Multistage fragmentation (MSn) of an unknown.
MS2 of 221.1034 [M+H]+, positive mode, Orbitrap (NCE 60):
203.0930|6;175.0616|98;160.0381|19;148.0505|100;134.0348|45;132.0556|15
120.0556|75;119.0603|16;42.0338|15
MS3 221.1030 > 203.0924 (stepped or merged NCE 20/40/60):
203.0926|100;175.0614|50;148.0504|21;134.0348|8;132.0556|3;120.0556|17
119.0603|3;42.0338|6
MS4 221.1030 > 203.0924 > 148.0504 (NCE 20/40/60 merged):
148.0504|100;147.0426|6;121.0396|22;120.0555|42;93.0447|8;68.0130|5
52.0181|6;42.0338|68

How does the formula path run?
C10H13N4O2+ -(H2O)-> C10H11N4O+ -(C3H5N)-> C7H6N3O+
Give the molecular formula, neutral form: C10H12N4O2. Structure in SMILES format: CCn1cc(C(=O)O)c(-c2cnn(C)c2)n1.
